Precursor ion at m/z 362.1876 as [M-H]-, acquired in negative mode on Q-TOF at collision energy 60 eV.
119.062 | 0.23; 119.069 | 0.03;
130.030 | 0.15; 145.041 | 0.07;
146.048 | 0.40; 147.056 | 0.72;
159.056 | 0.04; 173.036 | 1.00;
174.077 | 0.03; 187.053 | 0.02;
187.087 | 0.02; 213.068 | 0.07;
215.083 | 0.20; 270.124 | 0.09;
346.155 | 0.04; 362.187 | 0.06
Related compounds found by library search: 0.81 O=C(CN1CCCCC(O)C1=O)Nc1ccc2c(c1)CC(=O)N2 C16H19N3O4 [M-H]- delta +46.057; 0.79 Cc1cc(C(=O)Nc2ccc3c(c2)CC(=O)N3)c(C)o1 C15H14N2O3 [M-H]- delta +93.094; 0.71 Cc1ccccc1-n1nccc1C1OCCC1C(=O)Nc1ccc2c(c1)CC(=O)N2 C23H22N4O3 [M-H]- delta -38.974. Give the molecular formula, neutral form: C22H25N3O2. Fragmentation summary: 215.083 C12H11N2O2-, 173.036 C9H5N2O2-, 147.056 C8H7N2O-, 146.048 C8H6N2O-, 119.062 C7H7N2-. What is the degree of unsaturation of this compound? 12. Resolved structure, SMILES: CC1(C(=O)Nc2ccc3c(c2)CC(=O)N3)CCN(Cc2ccccc2)CC1.
